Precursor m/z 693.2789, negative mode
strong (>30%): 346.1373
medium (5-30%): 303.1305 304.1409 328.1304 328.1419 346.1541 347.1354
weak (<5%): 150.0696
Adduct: [2M-H]-. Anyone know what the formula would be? C18H19F2N3O2. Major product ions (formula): 346.1373 C18H18F2N3O2-. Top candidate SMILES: c1(F)ccc(CC2CCN(C(=O)c3c[nH]c(C(N)=O)c3)CC2)cc1F. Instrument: Bruker timsTOF Pro 2. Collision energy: 60 eV. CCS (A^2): 253.4.
